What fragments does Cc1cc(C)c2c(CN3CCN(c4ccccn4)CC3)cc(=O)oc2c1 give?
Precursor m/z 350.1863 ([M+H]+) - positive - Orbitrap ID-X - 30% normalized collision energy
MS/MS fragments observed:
(95.0603,8) [C5H7N2+]|(121.0759,100) [C7H9N2+]|(147.0916,16) [C9H11N2+]|(159.0804,5) [C11H11O+]|(162.1026,2) [C9H12N3+]|(187.0753,3) [C12H11O2+]|(202.1227,5) [C13H16NO+]|(230.1178,19) [C14H16NO2+]|(307.1441,3) [C19H19N2O2+]|(350.1864,32) [C21H24N3O2+]
